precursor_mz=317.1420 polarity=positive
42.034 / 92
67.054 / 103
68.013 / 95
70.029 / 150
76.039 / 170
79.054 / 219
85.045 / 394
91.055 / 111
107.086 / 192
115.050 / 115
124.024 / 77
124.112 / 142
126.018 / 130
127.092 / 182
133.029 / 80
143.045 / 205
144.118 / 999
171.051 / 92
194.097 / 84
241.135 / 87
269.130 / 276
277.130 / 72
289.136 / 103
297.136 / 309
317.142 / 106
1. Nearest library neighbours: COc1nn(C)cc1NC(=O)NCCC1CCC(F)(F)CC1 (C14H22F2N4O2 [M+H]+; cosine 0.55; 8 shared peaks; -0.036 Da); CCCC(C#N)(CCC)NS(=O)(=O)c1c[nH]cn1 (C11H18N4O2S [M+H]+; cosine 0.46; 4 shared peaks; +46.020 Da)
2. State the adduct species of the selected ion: [M+H]+
3. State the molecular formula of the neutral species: C13H18F2N4O3
4. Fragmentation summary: 297.136 C13H18FN4O3+, 144.118 C8H15FN+, 107.086 C8H11+, 85.045 C5H6F+, 79.054 C6H7+
5. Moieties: carboxylic acid, amide
6. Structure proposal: CC(NC(=O)c1cn(CC(=O)O)nn1)C1CCC(F)(F)CC1
7. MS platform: Orbitrap ID-X
8. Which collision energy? stepped or merged NCE 15/20/60
